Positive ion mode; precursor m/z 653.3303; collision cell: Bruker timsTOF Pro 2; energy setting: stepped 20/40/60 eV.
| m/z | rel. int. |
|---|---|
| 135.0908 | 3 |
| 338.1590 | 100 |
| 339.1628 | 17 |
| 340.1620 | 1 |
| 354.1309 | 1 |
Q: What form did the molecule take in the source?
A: [2M+Na]+
Q: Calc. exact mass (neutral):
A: 315.1695
Q: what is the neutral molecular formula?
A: C16H21N5O2
Q: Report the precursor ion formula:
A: C32H42N10NaO4+
Q: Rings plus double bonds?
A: 9
Q: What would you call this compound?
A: 7,7-dimethyl-1-{[3-(4-methylpyridin-2-yl)-1,2,4-oxadiazol-5-yl]methyl}-1,4-diazepan-5-one
Q: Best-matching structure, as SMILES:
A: Cc1ccnc(-c2noc(CN3CCNC(=O)CC3(C)C)n2)c1
